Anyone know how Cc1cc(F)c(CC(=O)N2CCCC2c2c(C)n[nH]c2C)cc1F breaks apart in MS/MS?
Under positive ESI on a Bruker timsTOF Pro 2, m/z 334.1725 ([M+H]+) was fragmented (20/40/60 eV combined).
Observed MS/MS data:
- 68.050 (0.02) <C4H6N+>
- 70.066 (1.00) <C4H8N+>
- 93.058 (0.04)
- 94.066 (0.03)
- 97.077 (0.06) <C5H9N2+>
- 101.039 (0.05)
- 108.081 (0.03) <C7H10N+>
- 109.077 (0.05)
- 133.077 (0.02)
- 134.084 (0.03) <C8H10N2+>
- 141.052 (0.38) <C8H7F2+>
- 149.108 (0.11)
- 238.104 (0.17) <C13H14F2NO+>
- 334.173 (0.93) <C18H22F2N3O+>
CCS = 176.8
